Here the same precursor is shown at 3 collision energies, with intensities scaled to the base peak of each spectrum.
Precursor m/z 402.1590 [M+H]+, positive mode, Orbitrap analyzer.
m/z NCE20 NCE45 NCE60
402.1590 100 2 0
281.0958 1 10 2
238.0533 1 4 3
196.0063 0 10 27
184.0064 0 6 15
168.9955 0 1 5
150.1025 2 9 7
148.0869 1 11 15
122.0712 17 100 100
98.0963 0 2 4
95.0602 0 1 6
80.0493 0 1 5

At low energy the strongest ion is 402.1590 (C19H24N5O3S+), but at high energy 122.0712 (C6H8N3+) outgrows it.
formula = C19H23N5O3S
smiles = O=C1c2ccccc2S(=O)(=O)N1CCCCN1CCN(c2ncccn2)CC1
name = Ipsapirone
